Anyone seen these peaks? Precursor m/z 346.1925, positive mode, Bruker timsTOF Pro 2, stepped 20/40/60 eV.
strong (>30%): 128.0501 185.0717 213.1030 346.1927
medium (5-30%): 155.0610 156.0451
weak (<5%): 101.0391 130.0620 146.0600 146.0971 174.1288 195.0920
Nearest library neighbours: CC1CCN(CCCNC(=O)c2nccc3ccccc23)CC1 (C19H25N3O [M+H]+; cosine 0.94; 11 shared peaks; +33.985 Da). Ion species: [M+H]+. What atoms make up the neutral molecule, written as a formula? C22H23N3O. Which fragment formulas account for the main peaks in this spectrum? 213.1030 C13H13N2O+, 185.0717 C11H9N2O+, 156.0451 C10H6NO+, 155.0610 C10H7N2+, 128.0501 C9H6N+. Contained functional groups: amide, tertiary amine, benzene ring, pyridine. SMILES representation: c1cc(C(=O)NCCCN2CCc3ccccc3C2)nc2ccccc12.
